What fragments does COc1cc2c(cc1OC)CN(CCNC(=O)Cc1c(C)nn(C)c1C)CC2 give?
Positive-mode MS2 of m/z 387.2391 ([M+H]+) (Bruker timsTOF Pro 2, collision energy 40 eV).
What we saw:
123.092 100
151.087 8
165.091 3
179.106 3
194.130 86
220.135 5
223.156 13
CCS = 204.0
